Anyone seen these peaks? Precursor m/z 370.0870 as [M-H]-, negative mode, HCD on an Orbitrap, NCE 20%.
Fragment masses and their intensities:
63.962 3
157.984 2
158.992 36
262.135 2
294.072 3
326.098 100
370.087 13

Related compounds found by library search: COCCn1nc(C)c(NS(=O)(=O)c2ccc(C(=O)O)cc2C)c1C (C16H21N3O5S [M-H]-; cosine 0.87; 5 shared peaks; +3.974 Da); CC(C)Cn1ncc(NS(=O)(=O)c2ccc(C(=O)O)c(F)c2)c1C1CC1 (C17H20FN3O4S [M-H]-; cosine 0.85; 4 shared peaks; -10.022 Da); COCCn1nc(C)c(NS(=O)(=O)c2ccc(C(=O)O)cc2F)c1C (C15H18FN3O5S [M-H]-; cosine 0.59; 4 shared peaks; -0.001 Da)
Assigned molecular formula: C15H18FN3O5S
Please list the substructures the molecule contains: carboxylic acid, methoxy, sulfonamide, benzene ring, pyrazole, aryl fluoride
Structure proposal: COCCn1nc(C)c(NS(=O)(=O)c2ccc(C(=O)O)c(F)c2)c1C
